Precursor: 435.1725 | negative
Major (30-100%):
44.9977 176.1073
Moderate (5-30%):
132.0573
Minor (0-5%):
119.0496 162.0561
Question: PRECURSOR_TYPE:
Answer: [M+HCOO]-
Question: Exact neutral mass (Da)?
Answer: 390.1755
Question: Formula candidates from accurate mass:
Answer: C19H26F4N2S (-2.5 ppm), C21H24F2N2O3 (-3.1 ppm), C12H26F3N6O3P (-3.4 ppm), C20H32Cl2O3 (+3.7 ppm), C23H28ClFO2 (-4.8 ppm); 54 CHNOPSFCl formulas within 5 ppm
Question: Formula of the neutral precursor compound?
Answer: C21H24F2N2O3
Question: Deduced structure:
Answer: CC(NC(=O)N1CCC(c2ccc(O)cc2)CC1)c1cccc(OC(F)F)c1
Question: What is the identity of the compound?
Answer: N-{1-[3-(difluoromethoxy)phenyl]ethyl}-4-(4-hydroxyphenyl)piperidine-1-carboxamide
Question: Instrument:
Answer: Orbitrap ID-X
Question: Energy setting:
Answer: 60% (normalized)
